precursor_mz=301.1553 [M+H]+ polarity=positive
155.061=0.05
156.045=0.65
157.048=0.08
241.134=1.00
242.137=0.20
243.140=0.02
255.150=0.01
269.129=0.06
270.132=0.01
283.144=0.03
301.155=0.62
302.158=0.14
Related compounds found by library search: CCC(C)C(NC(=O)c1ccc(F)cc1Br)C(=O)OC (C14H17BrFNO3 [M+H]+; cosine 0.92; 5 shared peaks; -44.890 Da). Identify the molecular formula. C17H20N2O3. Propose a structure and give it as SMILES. COC(=O)C(NC(=O)c1cccc2cccnc12)C(C)(C)C. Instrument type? Bruker timsTOF Pro 2. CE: 20 eV. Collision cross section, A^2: 173.4.
